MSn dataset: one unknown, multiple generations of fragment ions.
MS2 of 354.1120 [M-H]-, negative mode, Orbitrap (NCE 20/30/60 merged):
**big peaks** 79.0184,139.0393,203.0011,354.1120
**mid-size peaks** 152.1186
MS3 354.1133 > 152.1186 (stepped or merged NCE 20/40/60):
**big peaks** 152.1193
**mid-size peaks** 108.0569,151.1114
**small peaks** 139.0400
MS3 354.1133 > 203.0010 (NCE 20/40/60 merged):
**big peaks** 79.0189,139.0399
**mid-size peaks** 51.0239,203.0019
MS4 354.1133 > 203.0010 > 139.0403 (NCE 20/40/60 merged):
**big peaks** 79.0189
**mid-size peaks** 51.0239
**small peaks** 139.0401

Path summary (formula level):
C15H20N3O5S- -(C7H6O5S)-> C8H14N3-
C15H20N3O5S- -(C8H13N3)-> C7H7O5S- -(O2S)-> C7H7O3-
Formula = C15H21N3O5S
Smiles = CCCC(C)c1cc(NS(=O)(=O)c2cc(C(=O)OC)oc2C)n[nH]1
